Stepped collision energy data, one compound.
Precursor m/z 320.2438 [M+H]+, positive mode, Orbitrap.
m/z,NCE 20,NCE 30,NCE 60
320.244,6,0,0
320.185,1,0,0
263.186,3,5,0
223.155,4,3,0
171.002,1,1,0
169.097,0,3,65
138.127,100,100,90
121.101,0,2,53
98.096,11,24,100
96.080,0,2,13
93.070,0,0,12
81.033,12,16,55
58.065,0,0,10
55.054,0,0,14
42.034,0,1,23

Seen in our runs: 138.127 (C9H16N+) tops the low-energy scan, 98.096 (C6H12N+) tops the high-energy scan.
{"formula": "C17H29N5O", "smiles": "CC1(C)CC(=NNC(=O)c2cc(C(C)(C)C)[nH]n2)CC(C)(C)N1"}
